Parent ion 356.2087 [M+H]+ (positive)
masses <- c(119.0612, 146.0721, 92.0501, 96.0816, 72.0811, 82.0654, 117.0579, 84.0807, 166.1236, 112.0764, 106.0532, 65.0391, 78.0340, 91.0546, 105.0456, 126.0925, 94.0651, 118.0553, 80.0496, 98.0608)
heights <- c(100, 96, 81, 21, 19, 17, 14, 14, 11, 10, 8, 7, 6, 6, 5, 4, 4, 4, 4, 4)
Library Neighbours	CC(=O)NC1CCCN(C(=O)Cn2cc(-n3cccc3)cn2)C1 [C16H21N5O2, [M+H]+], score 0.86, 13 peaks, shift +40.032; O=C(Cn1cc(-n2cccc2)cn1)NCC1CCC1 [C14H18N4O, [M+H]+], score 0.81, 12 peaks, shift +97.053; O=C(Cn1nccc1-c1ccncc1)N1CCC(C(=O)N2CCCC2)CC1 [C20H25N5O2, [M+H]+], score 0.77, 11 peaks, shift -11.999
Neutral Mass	355.2008
Formula	C19H25N5O2
Fragments	146.0721 C8H8N3+; 119.0612 C7H7N2+; 92.0501 C6H6N+
Rdbe	10
Smiles	O=C(Cn1cc(-n2cccc2)cn1)N1CCC(C(=O)N2CCCC2)CC1
Instrument	Bruker timsTOF Pro 2
Collision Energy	60 eV
Ccs	186.5
